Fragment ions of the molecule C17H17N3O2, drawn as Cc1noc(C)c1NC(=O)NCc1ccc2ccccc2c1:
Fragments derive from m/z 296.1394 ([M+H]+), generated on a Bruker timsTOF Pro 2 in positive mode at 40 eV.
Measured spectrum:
85.0408	3
86.0612	8
96.0455	8	C5H6NO+
115.0551	13
141.0706	100	C11H9+
Ion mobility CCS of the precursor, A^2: 170.3
